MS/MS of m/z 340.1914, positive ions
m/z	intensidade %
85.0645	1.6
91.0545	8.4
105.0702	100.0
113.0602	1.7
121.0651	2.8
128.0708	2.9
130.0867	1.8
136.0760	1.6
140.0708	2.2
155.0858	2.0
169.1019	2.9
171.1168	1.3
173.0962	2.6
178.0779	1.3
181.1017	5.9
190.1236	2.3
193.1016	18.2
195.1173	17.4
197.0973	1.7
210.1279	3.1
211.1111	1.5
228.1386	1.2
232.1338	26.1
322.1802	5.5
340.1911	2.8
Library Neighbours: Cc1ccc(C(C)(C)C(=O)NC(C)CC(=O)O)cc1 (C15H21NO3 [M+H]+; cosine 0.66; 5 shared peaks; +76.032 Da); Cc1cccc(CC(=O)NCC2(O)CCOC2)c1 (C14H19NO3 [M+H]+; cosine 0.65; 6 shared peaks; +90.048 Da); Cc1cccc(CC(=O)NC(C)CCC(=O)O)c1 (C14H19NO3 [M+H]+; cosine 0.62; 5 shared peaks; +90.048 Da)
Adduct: [M+H]+
Candidate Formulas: C14H31ClN3O2P (-0.3 ppm), C21H25NO3 (+2.0 ppm), C18H29NO3S (-7.9 ppm), C15H30ClNO5 (+8.5 ppm), C17H21N7O (+9.9 ppm); 32 CHNOPSFCl formulas within 10 ppm
Formula: C21H25NO3
Precursor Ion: C21H26NO3+
Fragments: 322.1802 C21H24NO2+, 232.1338 C14H18NO2+, 210.1279 C15H16N+, 195.1173 C15H15+, 193.1016 C15H13+, 181.1017 C14H13+, 105.0702 C8H9+, 91.0545 C7H7+
Neutral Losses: H2O (water) to 322.1802
Smiles: O=C(CC1CCCO1)NCc1cccc(COCc2ccccc2)c1
Instrument: Bruker timsTOF Pro 2
Collision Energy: 20 eV
Ccs: 180.8
